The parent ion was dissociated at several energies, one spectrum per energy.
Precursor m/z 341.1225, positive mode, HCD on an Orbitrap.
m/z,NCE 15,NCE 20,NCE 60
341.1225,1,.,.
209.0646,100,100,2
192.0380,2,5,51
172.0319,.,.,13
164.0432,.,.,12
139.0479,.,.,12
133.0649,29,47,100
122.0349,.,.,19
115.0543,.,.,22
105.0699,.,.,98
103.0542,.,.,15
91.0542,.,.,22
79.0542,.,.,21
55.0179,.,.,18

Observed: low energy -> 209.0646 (C6H8F3N4O+) base peak; high energy -> 133.0649 (C9H9O+) base peak.
Adduct: [M+H]+
Fragments: 209.0646 C6H8F3N4O+; 192.0380 C6H5F3N3O+; 172.0319 C6H4F2N3O+; 164.0432 C5H5F3N3+; 133.0649 C9H9O+; 122.0349 C5H4N3O+; 115.0543 C9H7+; 105.0699 C8H9+
Formula: C15H15F3N4O2
Smiles: O=C(Nc1cnn(CC(F)(F)F)c1)NC1c2ccccc2CC1O
